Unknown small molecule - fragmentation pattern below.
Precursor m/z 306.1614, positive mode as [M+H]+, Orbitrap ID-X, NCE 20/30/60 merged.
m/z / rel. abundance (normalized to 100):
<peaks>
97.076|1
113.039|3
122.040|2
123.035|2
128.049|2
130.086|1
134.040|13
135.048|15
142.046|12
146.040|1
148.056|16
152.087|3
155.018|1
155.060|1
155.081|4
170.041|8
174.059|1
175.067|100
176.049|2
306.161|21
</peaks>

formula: C16H20FN3O2
smiles: OCCC1COCCN1Cc1ccn(-c2cccc(F)c2)n1
